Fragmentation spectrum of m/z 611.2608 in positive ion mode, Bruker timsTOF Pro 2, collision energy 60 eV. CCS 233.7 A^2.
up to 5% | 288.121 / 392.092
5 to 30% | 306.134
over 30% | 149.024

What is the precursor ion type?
[2M+H]+
Top-ranked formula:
C16H19NO5
Substructure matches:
carboxylic acid; amide; benzene ring; piperidine
Identify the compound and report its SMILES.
O=C(O)CCC1CCCN(C(=O)c2ccc3c(c2)OCO3)C1
Proper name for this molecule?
3-[1-(1,3-dioxaindane-5-carbonyl)piperidin-3-yl]propanoic acid
